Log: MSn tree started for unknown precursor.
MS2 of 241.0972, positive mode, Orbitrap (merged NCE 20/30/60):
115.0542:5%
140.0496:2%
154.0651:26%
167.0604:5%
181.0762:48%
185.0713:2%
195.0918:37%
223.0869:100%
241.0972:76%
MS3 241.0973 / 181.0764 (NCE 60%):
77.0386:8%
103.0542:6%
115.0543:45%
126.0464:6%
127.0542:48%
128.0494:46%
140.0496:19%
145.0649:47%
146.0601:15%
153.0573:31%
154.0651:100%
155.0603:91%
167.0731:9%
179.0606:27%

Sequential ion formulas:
C14H13N2O2+, minus C2H4O2 gives C12H9N2+
Ion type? [M+H]+. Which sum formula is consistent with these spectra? C14H12N2O2. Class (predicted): Harmala alkaloids. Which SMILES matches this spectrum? c1cnc(CCC(=O)O)c2[nH]c3ccccc3c12. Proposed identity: 3-(9H-pyrido(3,4-b)indol-1-yl)propanoic acid. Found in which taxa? Picrasma quassioides, Eurycoma longifolia, Aerva lanata, among others.
